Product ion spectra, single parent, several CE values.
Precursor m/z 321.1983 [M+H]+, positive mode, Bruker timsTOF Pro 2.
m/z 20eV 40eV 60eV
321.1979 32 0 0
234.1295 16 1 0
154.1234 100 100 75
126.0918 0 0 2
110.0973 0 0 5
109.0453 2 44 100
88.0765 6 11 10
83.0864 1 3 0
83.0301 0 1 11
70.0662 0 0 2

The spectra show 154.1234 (C9H16NO+) as the strongest signal at low energy, with 109.0453 (C7H6F+) taking its place at high energy.
Which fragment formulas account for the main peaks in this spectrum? 234.1295 C14H17FNO+, 154.1234 C9H16NO+, 109.0453 C7H6F+, 88.0765 C4H10NO+. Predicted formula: C18H25FN2O2. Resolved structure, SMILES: O=C(CC1(N2CCOCC2)CCCC1)NCc1ccc(F)cc1.
